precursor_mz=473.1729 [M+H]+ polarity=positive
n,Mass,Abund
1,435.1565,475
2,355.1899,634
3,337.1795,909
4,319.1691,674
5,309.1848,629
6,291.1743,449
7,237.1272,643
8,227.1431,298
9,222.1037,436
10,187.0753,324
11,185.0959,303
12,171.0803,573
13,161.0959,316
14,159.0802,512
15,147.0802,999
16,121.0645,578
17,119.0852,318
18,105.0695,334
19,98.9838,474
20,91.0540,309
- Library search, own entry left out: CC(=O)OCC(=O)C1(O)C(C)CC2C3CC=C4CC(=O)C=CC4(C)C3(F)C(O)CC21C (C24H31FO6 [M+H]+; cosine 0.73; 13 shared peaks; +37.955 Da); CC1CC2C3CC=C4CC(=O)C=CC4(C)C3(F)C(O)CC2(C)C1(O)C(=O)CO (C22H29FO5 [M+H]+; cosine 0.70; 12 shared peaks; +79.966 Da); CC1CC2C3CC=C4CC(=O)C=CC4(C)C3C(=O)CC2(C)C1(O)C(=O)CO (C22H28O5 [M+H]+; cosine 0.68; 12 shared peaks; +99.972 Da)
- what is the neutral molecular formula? C22H30FO8P
- What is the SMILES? CC1CC2C3CCC4=CC(=O)C=CC4(C)C3(F)C(O)CC2(C)C1(O)C(=O)COP(=O)(O)O
- Instrument: Orbitrap ID-X, MSn scans merged into one pseudo-MS2
- Which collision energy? merged NCE 15/20/40/60
